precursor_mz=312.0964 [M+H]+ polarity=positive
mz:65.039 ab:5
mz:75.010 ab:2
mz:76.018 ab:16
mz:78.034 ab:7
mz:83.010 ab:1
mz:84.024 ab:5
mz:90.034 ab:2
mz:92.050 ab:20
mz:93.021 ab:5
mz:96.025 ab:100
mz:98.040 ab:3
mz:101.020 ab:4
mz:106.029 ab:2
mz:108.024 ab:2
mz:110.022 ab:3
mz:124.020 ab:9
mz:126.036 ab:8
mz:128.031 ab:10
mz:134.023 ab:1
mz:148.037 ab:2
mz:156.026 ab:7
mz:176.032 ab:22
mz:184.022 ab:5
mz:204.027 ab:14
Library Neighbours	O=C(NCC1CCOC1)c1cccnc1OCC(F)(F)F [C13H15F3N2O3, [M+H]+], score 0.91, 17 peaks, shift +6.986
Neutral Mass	311.0882
Formula	C14H12F3N3O2
Smiles	Cc1ccnc(NC(=O)c2cccnc2OCC(F)(F)F)c1
Instrument	Bruker timsTOF Pro 2
Collision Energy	60 eV
Ccs	161.1
